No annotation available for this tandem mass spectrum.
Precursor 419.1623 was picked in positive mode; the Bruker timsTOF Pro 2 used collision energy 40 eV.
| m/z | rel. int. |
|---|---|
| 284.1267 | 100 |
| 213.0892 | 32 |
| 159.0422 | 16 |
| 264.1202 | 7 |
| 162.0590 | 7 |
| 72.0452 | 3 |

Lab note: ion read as [M+H]+, so M = 419.1623 - 1.0073 = 418.1550 Da.
formula_candidates=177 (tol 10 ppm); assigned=C19H25F3N2O3S; error=+2.9 ppm; rdbe=7
Fragments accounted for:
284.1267 C15H17F3NO+, loss of C4H9NO2S
213.0892 C12H12F3+, loss of C7H14N2O3S
162.0590 C6H12NO2S+, loss of C13H14F3NO
159.0422 C8H6F3+, loss of C11H20N2O3S
Substructures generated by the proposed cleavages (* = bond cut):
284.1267 *CCNC(=O)C1(c2cccc(C(F)(F)F)c2)CCCC1
213.0892 *C1(c2cccc(C(F)(F)F)c2)CCCC1
162.0590 *CCN1CCS(=O)(=O)CC1
The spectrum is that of N-[2-(1,1-dioxo-1lambda6-thiomorpholin-4-yl)ethyl]-1-[3-(trifluoromethyl)phenyl]cyclopentane-1-carboxamide, C19H25F3N2O3S, SMILES O=C(NCCN1CCS(=O)(=O)CC1)C1(c2cccc(C(F)(F)F)c2)CCCC1.
